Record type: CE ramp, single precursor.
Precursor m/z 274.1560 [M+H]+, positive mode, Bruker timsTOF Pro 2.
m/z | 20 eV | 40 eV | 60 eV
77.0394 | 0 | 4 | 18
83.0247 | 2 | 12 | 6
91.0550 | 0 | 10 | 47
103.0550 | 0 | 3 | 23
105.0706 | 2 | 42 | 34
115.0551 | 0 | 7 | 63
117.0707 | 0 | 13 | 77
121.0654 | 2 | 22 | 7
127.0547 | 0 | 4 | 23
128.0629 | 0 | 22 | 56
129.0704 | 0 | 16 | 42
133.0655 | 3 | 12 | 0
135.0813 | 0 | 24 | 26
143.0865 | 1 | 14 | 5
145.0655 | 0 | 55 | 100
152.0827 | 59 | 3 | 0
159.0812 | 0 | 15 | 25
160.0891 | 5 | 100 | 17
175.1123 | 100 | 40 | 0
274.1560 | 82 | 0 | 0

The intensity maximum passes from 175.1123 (C12H15O+) at low energy to 145.0655 (C10H9O+) at high energy.
{"fragments": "175.1123 C12H15O+, 159.0812 C11H11O+, 152.0827 C7H10N3O+, 145.0655 C10H9O+, 143.0865 C11H11+, 135.0813 C9H11O+, 133.0655 C9H9O+, 129.0704 C10H9+", "formula": "C15H19N3O2", "smiles": "COc1ccc(C2CCCN2c2nnc(C)o2)cc1C"}
